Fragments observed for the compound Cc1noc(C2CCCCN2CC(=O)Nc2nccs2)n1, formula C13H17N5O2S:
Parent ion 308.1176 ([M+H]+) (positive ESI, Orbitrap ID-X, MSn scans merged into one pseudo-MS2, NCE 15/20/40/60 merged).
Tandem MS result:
224.085, 1.00 [C10H14N3OS+]
124.075, 0.78 [C7H10NO+]
96.081, 0.61 [C6H10N+]
69.070, 0.33 [C5H9+]
41.039, 0.07 [C3H5+]
113.017, 0.07 [C4H5N2S+]
308.118, 0.06 [C13H18N5O2S+]
68.049, 0.06 [C4H6N+]
126.996, 0.05 [C4H3N2OS+]
42.034, 0.03 [C2H4N+]
80.049, 0.02 [C5H6N+]
